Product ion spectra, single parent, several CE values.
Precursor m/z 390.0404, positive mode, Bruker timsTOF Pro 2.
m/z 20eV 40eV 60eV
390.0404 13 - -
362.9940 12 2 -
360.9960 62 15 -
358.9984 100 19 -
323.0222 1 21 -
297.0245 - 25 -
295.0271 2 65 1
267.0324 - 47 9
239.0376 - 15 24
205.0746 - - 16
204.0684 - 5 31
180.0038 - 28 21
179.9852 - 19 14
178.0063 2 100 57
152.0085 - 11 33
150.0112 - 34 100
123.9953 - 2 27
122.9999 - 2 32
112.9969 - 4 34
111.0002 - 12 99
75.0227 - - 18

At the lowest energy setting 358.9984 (C17H9Cl2N2O3+) is the base peak; at the highest, 150.0112 (C8H5ClN+) is.
{"adduct": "[M+H]+", "fragments": "358.9984 C17H9Cl2N2O3+; 323.0222 C17H8ClN2O3+; 295.0271 C16H8ClN2O2+; 267.0324 C15H8ClN2O+; 179.9852 C8H3ClNO2+; 178.0063 C9H5ClNO+; 150.0112 C8H5ClN+; 123.9953 C6H3ClN+", "formula": "C18H13Cl2N3O3", "smiles": "CNC(=O)c1ccc(Cl)c(NC(=O)c2cc(-c3cccc(Cl)c3)no2)c1"}
